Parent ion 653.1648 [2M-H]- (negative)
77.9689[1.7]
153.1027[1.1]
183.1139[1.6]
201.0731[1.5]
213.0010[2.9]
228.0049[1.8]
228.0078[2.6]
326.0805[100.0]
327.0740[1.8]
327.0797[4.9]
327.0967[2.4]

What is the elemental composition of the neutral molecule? C11H16F3N3O3S. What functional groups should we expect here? sulfonamide, pyrazole, trifluoromethyl. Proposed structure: CCC1OCCC1NS(=O)(=O)c1cn(C)nc1C(F)(F)F. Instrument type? Bruker timsTOF Pro 2. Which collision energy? 20/40/60 eV combined. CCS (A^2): 224.0.
